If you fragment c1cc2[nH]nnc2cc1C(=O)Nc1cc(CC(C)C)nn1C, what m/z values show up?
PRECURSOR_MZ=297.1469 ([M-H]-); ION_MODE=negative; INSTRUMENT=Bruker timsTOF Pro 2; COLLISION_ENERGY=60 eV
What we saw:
88.0199=20
89.0283=26
90.0356=84
94.0411=17 (C4H4N3-)
107.0531=2
117.0335=100
118.0410=76 (C6H4N3-)
137.0959=28
171.0296=6
Collision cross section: 182.8
